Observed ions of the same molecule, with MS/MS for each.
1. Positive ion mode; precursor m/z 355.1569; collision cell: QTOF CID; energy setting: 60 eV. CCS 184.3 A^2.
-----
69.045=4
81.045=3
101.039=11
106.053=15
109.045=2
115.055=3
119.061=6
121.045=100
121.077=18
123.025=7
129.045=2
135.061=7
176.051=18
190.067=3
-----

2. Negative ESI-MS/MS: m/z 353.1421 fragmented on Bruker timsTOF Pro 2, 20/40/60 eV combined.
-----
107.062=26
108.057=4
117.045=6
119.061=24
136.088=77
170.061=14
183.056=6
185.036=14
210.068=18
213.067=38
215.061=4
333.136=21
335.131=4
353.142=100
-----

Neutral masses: 354.1496 from 355.1569 as [M+H]+, 354.1494 from 353.1421 as [M-H]-.
1. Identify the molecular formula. C19H19FN4O2
2. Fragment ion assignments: from the [M+H]+ precursor, 176.051 C10H7FNO+, 121.077 C7H9N2+, 119.061 C7H7N2+, 106.053 C6H6N2+, 69.045 C3H5N2+
3. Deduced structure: c1cnc(C2CCCN2C(=O)CCc2ncc(-c3ccccc3F)o2)[nH]1
